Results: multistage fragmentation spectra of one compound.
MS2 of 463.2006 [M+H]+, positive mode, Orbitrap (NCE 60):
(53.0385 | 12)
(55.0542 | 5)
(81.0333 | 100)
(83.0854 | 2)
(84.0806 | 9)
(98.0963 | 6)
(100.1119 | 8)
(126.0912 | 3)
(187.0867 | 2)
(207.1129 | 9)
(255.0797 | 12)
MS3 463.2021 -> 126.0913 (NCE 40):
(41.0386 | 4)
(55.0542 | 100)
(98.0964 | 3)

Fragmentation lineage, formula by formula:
C22H31N4O5S+ -(C15H19N3O4S)-> C7H12NO+
{"formula": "C22H30N4O5S", "name": "1-{[5-(AZEPANE-1-CARBONYL)-1H-PYRROL-3-YL]SULFONYL}-N-[(FURAN-2-YL)METHYL]PIPERIDINE-3-CARBOXAMIDE", "smiles": "O=C(NCc1ccco1)C1CCCN(S(=O)(=O)c2c[nH]c(C(=O)N3CCCCCC3)c2)C1"}
